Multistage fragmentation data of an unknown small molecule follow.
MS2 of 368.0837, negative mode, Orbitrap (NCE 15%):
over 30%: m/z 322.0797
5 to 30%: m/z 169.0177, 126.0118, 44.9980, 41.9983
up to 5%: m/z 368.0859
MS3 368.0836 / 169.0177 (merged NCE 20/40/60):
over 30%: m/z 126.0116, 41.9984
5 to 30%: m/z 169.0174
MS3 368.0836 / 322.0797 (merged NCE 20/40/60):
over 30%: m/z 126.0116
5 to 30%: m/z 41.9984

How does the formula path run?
C16H19ClN3O3S-, minus C9H13NO2S gives C7H6ClN2O-
C16H19ClN3O3S-, minus CH2O2 gives C15H17ClN3OS-
1. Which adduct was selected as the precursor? [M+HCOO]-
2. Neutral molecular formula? C15H18ClN3OS
3. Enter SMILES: CN(C)C(CNC(=O)Nc1ccc(Cl)cc1)c1cccs1
